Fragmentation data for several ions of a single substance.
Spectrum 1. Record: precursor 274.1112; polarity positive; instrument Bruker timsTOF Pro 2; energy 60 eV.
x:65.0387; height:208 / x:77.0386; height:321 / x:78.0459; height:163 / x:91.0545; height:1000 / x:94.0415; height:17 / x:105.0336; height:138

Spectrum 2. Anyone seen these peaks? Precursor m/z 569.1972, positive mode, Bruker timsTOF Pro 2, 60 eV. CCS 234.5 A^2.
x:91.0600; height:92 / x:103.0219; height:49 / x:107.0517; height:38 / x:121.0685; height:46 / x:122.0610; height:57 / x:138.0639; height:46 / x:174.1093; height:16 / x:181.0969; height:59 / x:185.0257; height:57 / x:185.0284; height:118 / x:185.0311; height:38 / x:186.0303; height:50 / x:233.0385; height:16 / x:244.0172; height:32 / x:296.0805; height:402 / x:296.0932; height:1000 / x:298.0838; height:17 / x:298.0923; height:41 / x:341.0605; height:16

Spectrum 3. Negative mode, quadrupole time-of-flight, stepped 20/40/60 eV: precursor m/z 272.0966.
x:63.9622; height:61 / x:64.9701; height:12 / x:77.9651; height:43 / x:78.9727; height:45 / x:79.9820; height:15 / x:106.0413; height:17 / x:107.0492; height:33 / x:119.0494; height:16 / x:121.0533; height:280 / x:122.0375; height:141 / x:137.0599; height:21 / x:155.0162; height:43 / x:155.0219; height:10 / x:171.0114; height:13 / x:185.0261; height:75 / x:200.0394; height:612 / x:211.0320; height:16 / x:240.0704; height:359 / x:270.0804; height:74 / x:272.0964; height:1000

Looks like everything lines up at 273.1039 from 274.1112 as [M+H]+, 273.1040 from 569.1972 as [2M+Na]+, 273.1039 from 272.0966 as [M-H]- neutral.
FORMULA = C12H19NO4S
FRAGMENTS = from the [M+H]+ precursor, 105.0336 C7H5O+, 91.0545 C7H7+, 78.0459 C6H6+, 77.0386 C6H5+
SMILES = CCC(CO)NS(=O)(=O)c1cc(C)ccc1OC
